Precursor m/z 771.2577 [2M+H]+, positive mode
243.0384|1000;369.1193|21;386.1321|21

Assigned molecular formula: C17H18F3N3O4
Instrument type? Bruker timsTOF Pro 2
Collision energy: 60 eV
Collision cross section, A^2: 263.3
